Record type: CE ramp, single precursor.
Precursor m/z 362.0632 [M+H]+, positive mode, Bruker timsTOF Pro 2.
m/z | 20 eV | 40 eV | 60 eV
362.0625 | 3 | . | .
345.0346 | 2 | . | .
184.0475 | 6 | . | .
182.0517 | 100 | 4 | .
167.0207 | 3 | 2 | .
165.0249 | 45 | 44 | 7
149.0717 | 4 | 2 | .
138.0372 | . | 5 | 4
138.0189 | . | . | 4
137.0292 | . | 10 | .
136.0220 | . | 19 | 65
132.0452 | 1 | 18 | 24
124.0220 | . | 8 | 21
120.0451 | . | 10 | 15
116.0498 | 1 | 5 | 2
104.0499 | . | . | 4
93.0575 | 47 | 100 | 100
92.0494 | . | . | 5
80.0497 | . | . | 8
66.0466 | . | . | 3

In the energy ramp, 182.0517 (C8H10N2OS+) starts as the base peak and 93.0575 (C6H7N+) ends as it.
FRAGMENTS: 182.0517 C8H10N2OS+, 165.0249 C8H7NOS+, 136.0220 C7H6NS+, 124.0220 C6H6NS+, 93.0575 C6H7N+
FORMULA: C16H15N3O3S2
SMILES: Cc1cc(C#N)ccc1S(=O)(=O)Nc1ccccc1SCC(N)=O
